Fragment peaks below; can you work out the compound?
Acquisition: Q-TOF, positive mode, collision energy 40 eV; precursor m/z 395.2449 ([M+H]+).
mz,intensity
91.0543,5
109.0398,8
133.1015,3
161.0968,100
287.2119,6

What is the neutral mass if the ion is [M+H]+? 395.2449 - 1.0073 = 394.2376 Da.
Elemental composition C23H30N4O2 (+1.9 ppm, RDBE 11), picked from 45 formulas within 10 ppm.
Annotated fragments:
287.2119 C18H27N2O+, loss of C5H4N2O
161.0968 C11H13O+, loss of C12H18N4O
109.0398 C5H5N2O+, loss of C18H26N2O
91.0543 C7H7+, loss of C16H24N4O2; benzyl/tropylium
Annotated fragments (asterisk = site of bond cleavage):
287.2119 *N1CCC2(CCN(C(=O)c3ccc(CCCC)cc3)C2)C1
161.0968 *C(=O)c1ccc(CCCC)cc1
109.0398 *C(=O)c1cc(C)n[nH]1
91.0543 *Cc1ccc(*)cc1
The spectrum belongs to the C23H30N4O2 compound CCCCc1ccc(C(=O)N2CCC3(CCN(C(=O)c4cc(C)n[nH]4)C3)C2)cc1.
